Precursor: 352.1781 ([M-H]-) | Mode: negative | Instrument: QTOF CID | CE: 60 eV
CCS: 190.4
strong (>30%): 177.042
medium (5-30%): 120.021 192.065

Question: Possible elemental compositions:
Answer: C19H23N5O2 (+0.6 ppm), C16H24FN5O3 (-2.7 ppm), C17H28N3O3P (-4.1 ppm); 33 CHNOPSFCl formulas within 10 ppm
Question: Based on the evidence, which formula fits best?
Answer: C19H23N5O2
Question: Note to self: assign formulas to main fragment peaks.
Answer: 192.065 C8H8N4O2-; 177.042 C7H5N4O2-
Question: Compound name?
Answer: 8-[(1,2,3,4,5,6-hexahydro-3-benzazocin-3-yl)methyl]-1,3-dimethyl-2,3,6,9-tetrahydro-1H-purine-2,6-dione
Question: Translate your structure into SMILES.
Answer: Cn1c(=O)c2nc(CN3CCCc4ccccc4CC3)[nH]c2n(C)c1=O
